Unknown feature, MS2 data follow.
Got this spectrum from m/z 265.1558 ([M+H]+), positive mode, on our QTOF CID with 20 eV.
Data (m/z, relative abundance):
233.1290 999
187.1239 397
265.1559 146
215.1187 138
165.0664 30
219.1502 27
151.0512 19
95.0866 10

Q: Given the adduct [M+H]+, what is the neutral mass? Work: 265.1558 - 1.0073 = 264.1485 Da.
Candidate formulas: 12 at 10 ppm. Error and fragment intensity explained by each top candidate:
C14H20N2O3 +4.3 ppm, 91%
C12H17FN6 -5.1 ppm, 25%
C9H21ClN6O +7.5 ppm, 63%
C8H21N6O2P +8.2 ppm, 87%
C9H18F2N6O -9.4 ppm, 35%
Preferred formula C14H20N2O3 -- +4.3 ppm, RDBE 6, strongest fragment support.
Annotated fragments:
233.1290 C13H17N2O2+, loss of methanol (CH4O)
215.1187 C13H15N2O+, loss of CH6O2
187.1239 C12H15N2+, loss of C2H6O3
165.0664 C8H9N2O2+, loss of C6H12O
Record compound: 6-(4-methoxy-4-methylazepan-1-yl)pyridine-2-carboxylic acid [C14H20N2O3] COC1(C)CCCN(c2cccc(C(=O)O)n2)CC1
Stereochemistry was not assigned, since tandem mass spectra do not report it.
